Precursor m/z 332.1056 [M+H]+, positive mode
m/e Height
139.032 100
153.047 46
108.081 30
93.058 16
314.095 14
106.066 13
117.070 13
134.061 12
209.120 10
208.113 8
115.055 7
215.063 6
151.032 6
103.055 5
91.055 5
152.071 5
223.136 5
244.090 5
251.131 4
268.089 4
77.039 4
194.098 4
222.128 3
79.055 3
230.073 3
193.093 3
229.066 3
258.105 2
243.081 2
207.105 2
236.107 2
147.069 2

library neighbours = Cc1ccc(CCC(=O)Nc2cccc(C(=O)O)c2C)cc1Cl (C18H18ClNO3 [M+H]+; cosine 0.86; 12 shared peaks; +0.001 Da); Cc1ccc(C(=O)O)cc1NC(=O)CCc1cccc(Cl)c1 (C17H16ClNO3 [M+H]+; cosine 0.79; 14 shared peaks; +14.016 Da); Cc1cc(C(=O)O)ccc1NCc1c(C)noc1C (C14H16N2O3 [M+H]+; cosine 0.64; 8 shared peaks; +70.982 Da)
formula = C18H18ClNO3
fragments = 314.095 C18H17ClNO2+; 153.047 C9H10Cl+; 139.032 C8H8Cl+; 134.061 C8H8NO+; 117.070 C9H9+; 108.081 C7H10N+; 106.066 C7H8N+; 93.058 C6H7N+
neutral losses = H2O (water) to 314.095
smiles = Cc1ccc(CCC(=O)Nc2cc(C(=O)O)ccc2C)cc1Cl
instrument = Bruker timsTOF Pro 2
collision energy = 40 eV
ccs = 177.8
